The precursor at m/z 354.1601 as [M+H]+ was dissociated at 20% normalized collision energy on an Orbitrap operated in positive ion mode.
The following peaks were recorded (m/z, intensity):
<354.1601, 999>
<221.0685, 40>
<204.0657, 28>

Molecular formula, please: C23H19N3O
